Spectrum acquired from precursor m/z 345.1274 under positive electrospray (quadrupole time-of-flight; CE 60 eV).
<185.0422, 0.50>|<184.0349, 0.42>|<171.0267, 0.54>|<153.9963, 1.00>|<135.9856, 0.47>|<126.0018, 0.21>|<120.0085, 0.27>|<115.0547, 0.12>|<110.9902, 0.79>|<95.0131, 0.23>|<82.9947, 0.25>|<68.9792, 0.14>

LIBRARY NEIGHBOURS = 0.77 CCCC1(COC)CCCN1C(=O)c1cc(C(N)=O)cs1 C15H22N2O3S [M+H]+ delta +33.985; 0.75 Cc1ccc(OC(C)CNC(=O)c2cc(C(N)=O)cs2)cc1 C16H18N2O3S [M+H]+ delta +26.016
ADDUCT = [M+H]+
NEUTRAL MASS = 344.1195
FORMULA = C18H20N2O3S
FRAGMENTS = 153.9963 C6H4NO2S+, 135.9856 C6H2NOS+, 126.0018 C5H4NOS+, 115.0547 C9H7+, 110.9902 C5H3OS+, 95.0131 C5H3O2+, 82.9947 C4H3S+
SMILES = c1cccc(C2CN(C(=O)c3cc(C(N)=O)cs3)C(C)CO2)c1C
